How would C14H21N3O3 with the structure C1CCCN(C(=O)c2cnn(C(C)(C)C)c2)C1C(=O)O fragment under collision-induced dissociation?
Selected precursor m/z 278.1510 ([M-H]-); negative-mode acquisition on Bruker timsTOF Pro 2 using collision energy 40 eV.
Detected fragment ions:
big peaks [> 30 %] at m/z 151.088, 178.099.
mid-size peaks [5–30 %] at m/z 176.083, 207.150.
small peaks [≤ 5 %] at m/z 94.017, 128.071, 191.119, 204.078, 234.161.
CCS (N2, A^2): 171.8
